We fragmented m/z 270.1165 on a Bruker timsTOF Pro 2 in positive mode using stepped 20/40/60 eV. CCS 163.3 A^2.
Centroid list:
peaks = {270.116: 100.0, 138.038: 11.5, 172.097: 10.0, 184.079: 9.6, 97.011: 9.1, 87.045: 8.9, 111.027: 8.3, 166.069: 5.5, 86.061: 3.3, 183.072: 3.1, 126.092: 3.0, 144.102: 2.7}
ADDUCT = [M+H]+
FORMULA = C13H19NO3S
SMILES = CC1CN(CCCC(=O)O)CC(c2ccsc2)O1
